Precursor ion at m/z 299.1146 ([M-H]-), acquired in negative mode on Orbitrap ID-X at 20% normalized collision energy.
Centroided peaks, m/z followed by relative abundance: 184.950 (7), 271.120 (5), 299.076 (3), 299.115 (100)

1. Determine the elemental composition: C15H16N4O3
2. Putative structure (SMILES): CC(C)n1cc(NC(=O)c2ccc3c(c2)NC(=O)CO3)cn1
